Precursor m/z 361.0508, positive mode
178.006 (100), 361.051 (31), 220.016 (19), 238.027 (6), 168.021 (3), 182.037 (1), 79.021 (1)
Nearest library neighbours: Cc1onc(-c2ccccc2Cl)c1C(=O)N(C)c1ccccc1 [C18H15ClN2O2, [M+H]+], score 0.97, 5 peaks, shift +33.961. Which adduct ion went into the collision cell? [M+H]+. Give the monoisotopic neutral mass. 360.0432. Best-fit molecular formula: C18H14Cl2N2O2. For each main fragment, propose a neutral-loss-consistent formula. 220.016 C11H7ClNO2+; 178.006 C9H5ClNO+; 168.021 C8H7ClNO+. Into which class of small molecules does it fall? Benzenoids > Benzene and substituted derivatives > Anilides. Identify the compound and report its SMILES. c1cc(Cl)ccc1N(C)C(=O)c1c(-c2ccccc2Cl)noc1C. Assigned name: TGR5 Receptor Agonist. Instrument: Orbitrap ID-X. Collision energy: NCE 20.
